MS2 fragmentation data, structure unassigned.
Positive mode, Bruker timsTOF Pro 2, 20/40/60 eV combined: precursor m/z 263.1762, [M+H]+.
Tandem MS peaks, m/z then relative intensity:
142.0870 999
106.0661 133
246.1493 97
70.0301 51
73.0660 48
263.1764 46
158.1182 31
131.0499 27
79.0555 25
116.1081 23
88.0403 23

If [M+H]+ is correct, the neutral compound is 263.1762 - 1.0073 = 262.1689 Da.
Formula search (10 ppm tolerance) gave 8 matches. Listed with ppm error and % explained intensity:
C12H23FN2O3 -1.3 ppm, 76%
C15H22N2O2 +3.0 ppm, 91%
C12H26N2O2S -9.8 ppm, 74%
C15H22N2O2 explains the most fragment signal, so it is taken as the formula (+3.0 ppm, 6 rings plus double bonds).
Breaking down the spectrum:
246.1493 C15H20NO2+, loss of ammonia (H3N)
142.0870 C7H12NO2+, loss of C8H11N
106.0661 C7H8N+, loss of C8H15NO2
73.0660 C4H9O+, loss of C11H14N2O
70.0301 C3H4NO+, loss of C12H19NO
Match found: C15H22N2O2 / CC1(C)CN(C(=O)CC(N)c2ccccc2)CCO1
